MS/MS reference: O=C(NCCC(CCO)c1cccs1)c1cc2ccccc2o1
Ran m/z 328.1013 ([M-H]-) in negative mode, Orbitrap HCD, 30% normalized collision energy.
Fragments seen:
41.9980 100 = CNO-; 117.0340 59 = C8H5O-; 202.0866 26 = C12H12NO2-; 210.0584 14 = C10H12NO2S-
